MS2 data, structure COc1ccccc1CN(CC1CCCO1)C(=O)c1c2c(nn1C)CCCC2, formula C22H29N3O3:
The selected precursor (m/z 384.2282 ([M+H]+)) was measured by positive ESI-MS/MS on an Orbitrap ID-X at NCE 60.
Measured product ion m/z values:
high (>30%): 91.0541 / 121.0648 / 109.0648
mid (5-30%): 93.0698 / 163.0867 / 119.0604 / 107.0491 / 65.0385
low (<5%): 95.0491
